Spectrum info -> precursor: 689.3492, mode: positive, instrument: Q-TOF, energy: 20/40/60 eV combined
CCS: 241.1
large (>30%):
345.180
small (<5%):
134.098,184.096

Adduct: [2M+H]+
Neutral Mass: 344.1712
Formula: C17H23F3N2O2
Smiles: CC(C)C(C(=O)N1CCC(CO)(C(F)(F)F)CC1)c1cccnc1
